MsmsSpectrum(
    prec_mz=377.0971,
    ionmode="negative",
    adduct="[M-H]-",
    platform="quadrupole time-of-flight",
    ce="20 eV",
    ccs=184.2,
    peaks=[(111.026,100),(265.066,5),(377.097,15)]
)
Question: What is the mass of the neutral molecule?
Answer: 378.1050
Question: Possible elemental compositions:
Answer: C18H19FN2O4S (-1.5 ppm), C19H20F2N2S2 (+2.1 ppm), C22H11FN6 (+3.8 ppm), C15H21Cl2FN4O2 (+4.8 ppm), C15H20ClF5O3 (+6.0 ppm); 155 CHNOPSFCl formulas within 10 ppm
Question: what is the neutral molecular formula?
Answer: C18H19FN2O4S
Question: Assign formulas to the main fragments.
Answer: 265.066 C12H13N2O3S-; 111.026 C6H4FO-
Question: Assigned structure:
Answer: Cc1cc(C(N)=O)cc(S(=O)(=O)N2CCC(Oc3ccccc3F)C2)c1
